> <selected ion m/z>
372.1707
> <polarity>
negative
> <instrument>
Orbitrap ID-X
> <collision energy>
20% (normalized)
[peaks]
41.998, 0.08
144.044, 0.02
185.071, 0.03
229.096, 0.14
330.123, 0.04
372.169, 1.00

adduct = [M-H]-
formula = C23H23N3O2
smiles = CC(C)n1cc(C(=O)NCCc2c[nH]c3ccccc23)c2ccccc2c1=O
